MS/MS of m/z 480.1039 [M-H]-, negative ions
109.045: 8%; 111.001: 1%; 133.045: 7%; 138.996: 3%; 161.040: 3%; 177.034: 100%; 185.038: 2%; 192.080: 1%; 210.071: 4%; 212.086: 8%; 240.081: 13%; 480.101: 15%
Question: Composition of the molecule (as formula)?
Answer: C24H20FN3O5S
Question: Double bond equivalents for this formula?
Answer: 16
Question: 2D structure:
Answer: CCOC(=O)c1sc(N2C(=O)C(=O)C(=C(O)c3ccc(C)c(F)c3)C2c2cccnc2)nc1C
Question: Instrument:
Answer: Orbitrap ID-X
Question: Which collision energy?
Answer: merged NCE 20/45/60
